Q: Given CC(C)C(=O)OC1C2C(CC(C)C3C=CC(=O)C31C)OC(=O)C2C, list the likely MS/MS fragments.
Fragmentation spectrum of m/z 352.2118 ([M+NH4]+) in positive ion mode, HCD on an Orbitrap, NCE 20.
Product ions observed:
INTENSE, >30%	247.1331
MODERATE, 5-30%	229.1226 173.0962 201.1275 219.1385
FAINT, <5%	145.1012 173.1328
